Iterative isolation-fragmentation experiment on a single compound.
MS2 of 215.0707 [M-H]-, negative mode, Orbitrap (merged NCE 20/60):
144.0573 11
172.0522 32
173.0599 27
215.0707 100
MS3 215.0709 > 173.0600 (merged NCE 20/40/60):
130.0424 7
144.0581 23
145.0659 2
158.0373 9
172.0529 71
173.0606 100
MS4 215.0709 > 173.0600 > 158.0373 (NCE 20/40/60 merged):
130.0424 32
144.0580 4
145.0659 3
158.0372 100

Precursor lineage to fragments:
C13H11O3- -(C2H2O)-> C11H9O2- -(CH3)-> C10H6O2-
FORMULA	C13H12O3
CLASS	Naphthalenes
NP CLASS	Polyketides / Naphthalenes / Naphthalenes and derivatives
NAME	Nepodin
SMILES	CC(=O)c1c(C)cc2cccc(O)c2c1O
REPORTED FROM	Rumex japonicus, Stypandra glauca and 15 more
